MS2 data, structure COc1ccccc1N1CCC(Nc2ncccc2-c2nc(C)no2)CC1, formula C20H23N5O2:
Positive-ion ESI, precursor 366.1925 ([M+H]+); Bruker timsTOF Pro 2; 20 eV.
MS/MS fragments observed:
**strong (> 30 %)** 190.123 [C12H16NO+], 366.193 [C20H24N5O2+]
**medium (5–30 %)** 136.076 [C8H10NO+], 243.125 [C13H15N4O+]
CCS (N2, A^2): 189.5
